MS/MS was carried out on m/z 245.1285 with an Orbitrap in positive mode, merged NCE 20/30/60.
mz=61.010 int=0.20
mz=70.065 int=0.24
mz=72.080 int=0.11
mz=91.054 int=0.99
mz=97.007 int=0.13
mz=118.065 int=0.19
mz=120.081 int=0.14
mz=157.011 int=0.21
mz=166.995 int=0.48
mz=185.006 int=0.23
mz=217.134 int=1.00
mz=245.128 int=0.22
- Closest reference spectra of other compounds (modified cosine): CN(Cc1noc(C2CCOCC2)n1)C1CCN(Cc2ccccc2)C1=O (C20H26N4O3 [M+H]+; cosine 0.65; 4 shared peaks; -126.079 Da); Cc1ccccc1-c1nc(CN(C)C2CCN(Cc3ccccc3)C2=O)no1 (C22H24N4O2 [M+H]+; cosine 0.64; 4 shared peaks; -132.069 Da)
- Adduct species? [M+H-H2O]+
- Which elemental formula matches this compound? C14H18N2O3
- Formula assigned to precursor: C14H17N2O2+
- Which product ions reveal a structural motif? 91.054 = benzyl/tropylium, 70.065 = pyrrolinium (proline/pyrrolidine immonium)
- What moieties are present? amide; alcohol; benzene ring; pyrrolidine
- Report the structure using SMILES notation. O=C(NCC(=O)N1CCCC1)C(O)c1ccccc1
